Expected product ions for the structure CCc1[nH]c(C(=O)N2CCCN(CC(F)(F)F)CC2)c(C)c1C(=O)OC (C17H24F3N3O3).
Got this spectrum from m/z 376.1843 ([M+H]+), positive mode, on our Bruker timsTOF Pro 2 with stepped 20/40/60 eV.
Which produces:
376.1845:3 C17H25F3N3O3+ / 194.0817:32 C10H12NO3+ / 183.1111:100 C7H14F3N2+ / 162.0559:3 / 155.0796:7 C5H10F3N2+ / 140.0690:11 C5H9F3N+ / 134.0609:3 / 126.0536:5 C4H7F3N+ / 112.0377:3 C3H5F3N+
